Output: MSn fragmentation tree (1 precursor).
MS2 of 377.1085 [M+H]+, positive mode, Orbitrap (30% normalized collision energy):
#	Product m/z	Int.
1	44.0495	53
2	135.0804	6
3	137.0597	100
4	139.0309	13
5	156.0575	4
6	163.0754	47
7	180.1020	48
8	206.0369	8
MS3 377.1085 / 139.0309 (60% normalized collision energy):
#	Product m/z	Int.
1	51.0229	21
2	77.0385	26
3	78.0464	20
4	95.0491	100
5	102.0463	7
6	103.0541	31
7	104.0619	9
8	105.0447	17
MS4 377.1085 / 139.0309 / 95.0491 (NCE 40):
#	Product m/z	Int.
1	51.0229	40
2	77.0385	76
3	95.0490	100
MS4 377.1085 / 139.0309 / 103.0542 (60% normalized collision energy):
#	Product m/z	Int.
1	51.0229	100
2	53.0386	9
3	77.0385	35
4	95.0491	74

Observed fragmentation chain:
C19H22ClN2O2S+, minus C11H14N2O2S gives C8H8Cl+, minus ClH gives C8H7+
- Suggest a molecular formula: C19H21ClN2O2S
- Name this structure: TO0A0464
- Predicted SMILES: Oc1cc2c(cc1O)CN(C(=S)NCCc1ccc(Cl)cc1)CCC2
